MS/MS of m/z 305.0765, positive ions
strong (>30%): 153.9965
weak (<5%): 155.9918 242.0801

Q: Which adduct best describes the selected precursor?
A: [M+H]+
Q: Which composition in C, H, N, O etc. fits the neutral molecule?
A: C15H13FN2O2S
Q: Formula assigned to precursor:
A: C15H14FN2O2S+
Q: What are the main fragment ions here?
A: 153.9965 C6H4NO2S+
Q: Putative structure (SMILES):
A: NC(=O)c1csc(C(=O)NC2(c3cccc(F)c3)CC2)c1
Q: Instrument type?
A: Bruker timsTOF Pro 2
Q: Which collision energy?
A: 20 eV
Q: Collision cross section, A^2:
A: 171.1
